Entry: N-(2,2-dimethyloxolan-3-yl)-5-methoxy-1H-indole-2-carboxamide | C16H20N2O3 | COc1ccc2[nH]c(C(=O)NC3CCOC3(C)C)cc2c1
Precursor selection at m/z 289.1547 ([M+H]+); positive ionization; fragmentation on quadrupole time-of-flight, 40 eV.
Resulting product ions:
Strong (above 30% of base peak):
146.061 [C9H8NO+]; 174.056 [C10H8NO2+]
Medium (5-30%):
81.070 [C6H9+]; 98.096 [C6H12N+]; 116.107 [C6H14NO+]; 119.049; 148.077 [C9H10NO+]
Weak (below 5%):
79.054 [C6H7+]; 99.080 [C6H11O+]; 133.053 [C8H7NO+]
